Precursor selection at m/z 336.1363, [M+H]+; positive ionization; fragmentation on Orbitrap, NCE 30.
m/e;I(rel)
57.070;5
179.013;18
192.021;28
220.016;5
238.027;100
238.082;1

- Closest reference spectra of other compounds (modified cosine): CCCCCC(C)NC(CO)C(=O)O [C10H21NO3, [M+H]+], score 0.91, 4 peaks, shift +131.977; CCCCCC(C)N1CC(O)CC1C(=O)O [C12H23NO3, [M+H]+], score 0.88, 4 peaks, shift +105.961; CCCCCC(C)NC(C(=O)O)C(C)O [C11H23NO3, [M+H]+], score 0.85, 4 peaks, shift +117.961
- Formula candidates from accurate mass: C18H22ClNO3 (+0.6 ppm), C9H18FN9O2S (+0.6 ppm), C17H22NO4P (+1.1 ppm), C8H23ClFN7O2S (-4.9 ppm); 29 CHNOPSFCl formulas within 5 ppm
- Write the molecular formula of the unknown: C18H22ClNO3
- Note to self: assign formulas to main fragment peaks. 238.027 C11H9ClNO3+, 220.016 C11H7ClNO2+, 192.021 C10H7ClNO+
- Which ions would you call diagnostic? 57.070 = butyl cation
- Chemical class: Phenoxyacetic acid derivatives
- Can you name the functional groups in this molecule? ester, benzene ring, pyridine, aryl chloride
- Annotation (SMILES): CCCCCC(C)OC(=O)COc1ccc(Cl)c2cccnc12
- Annotated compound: Cloquintocet-mexyl
